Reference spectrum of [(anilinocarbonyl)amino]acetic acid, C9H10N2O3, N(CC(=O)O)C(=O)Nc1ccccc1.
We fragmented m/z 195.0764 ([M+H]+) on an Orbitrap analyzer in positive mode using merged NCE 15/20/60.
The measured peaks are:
- tall, over 30%: 76.0392
- medium, 5 to 30%: 95.0487,92.0491
- short, up to 5%: 120.0443,105.0443,77.0382,65.0382
